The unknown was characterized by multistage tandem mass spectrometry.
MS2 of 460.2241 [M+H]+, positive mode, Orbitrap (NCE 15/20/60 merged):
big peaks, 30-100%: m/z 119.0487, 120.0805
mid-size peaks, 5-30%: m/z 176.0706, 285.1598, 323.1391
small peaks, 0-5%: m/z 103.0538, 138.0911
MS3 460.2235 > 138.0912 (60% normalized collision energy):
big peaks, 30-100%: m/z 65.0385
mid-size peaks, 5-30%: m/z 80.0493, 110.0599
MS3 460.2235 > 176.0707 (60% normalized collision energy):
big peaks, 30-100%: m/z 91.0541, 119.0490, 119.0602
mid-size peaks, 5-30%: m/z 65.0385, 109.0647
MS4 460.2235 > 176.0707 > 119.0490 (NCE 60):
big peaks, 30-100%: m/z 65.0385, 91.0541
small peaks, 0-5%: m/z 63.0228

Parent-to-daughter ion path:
C27H30N3O4+ -(C19H18N2O3)-> C8H12NO+
C27H30N3O4+ -(C17H20N2O2)-> C10H10NO2+ -(C2H3NO)-> C8H7O+
Question: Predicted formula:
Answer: C27H29N3O4
Question: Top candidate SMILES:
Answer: CCOc1ccc(NC(=O)C(Cc2ccccc2)NC(=O)CNC(=O)c2ccc(C)cc2)cc1
